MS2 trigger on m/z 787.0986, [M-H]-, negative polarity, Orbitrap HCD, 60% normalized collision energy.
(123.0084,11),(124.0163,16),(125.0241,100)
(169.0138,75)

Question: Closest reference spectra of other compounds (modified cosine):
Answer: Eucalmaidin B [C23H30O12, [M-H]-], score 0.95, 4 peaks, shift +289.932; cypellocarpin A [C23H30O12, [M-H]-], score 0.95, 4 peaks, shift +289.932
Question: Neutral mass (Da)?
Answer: 788.1072
Question: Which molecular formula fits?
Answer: C34H28O22
Question: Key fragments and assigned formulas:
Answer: 169.0138 C7H5O5-; 125.0241 C6H5O3-; 124.0163 C6H4O3-; 123.0084 C6H3O3-
Question: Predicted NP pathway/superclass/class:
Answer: Shikimates and Phenylpropanoids > Phenolic acids (C6-C1) > Gallotannins
Question: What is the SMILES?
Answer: O=C(OCC1OC(OC(=O)c2cc(O)c(O)c(O)c2)C(OC(=O)c2cc(O)c(O)c(O)c2)C(O)C1OC(=O)c1cc(O)c(O)c(O)c1)c1cc(O)c(O)c(O)c1
Question: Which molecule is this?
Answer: 1,2,4,6-tetragalloylglucose
Question: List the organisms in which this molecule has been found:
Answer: Punica granatum, Phyllanthus niruri, Phyllanthus emblica
